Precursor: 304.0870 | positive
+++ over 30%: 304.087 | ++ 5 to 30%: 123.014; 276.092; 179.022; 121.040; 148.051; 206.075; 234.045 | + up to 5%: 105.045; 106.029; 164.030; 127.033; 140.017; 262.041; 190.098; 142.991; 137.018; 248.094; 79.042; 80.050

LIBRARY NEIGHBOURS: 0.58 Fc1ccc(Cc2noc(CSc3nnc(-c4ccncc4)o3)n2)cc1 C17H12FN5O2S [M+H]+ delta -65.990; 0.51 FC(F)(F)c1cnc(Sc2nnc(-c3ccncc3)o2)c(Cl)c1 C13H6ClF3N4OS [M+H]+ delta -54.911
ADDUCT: [M+H]+
NEUTRAL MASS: 303.0790
CANDIDATE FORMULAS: C8H8F3N9O (-2.2 ppm), C7H12F3N5O5 (+2.2 ppm), C13H13N5O2S (+2.4 ppm), C12H18ClN3O2S (-3.6 ppm); 50 CHNOPSFCl formulas within 10 ppm
FORMULA: C13H13N5O2S
FRAGMENTS: 276.092 C12H14N5OS+; 234.045 C9H8N5OS+; 148.051 C7H6N3O+; 106.029 C6H4NO+; 105.045 C6H5N2+
NAME: 4-(5-{[(3-propyl-1,2,4-oxadiazol-5-yl)methyl]sulfanyl}-1,3,4-oxadiazol-2-yl)pyridine
SMILES: CCCc1noc(CSc2nnc(-c3ccncc3)o2)n1
INSTRUMENT: Bruker timsTOF Pro 2
COLLISION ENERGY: 20 eV
CCS: 179.5
